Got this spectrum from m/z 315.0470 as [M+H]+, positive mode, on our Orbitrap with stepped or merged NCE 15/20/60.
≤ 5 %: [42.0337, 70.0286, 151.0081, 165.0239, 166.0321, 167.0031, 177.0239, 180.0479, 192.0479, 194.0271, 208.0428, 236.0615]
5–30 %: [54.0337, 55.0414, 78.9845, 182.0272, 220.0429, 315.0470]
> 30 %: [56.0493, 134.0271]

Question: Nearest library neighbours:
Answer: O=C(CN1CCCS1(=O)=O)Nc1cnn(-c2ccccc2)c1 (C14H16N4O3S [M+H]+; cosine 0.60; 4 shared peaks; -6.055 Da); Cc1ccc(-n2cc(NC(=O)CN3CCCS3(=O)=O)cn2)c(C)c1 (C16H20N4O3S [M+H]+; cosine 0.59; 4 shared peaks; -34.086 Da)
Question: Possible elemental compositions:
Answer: C12H14N2O4S2 (+0.7 ppm), C11H12FN4O2PS (-1.7 ppm), C9H15FN2O5S2 (-2.9 ppm), C7H15ClN6O2S2 (+3.4 ppm), C10H19O5PS2 (-4.5 ppm); 42 CHNOPSFCl formulas within 5 ppm
Question: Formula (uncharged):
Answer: C12H14N2O4S2
Question: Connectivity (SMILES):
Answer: COc1cccc2sc(OC3CN(S(C)(=O)=O)C3)nc12
